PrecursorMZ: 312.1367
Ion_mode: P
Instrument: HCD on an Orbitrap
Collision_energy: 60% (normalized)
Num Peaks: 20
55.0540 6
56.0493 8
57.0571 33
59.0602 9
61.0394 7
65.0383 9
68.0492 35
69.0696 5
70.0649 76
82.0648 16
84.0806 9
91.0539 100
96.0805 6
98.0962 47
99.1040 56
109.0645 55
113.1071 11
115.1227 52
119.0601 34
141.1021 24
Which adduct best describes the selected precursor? [M+H]+
Neutral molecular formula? C14H21N3O3S
Name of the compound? tolazamide
Elucidated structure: Cc1ccc(S(=O)(=O)NC(=O)NN2CCCCCC2)cc1
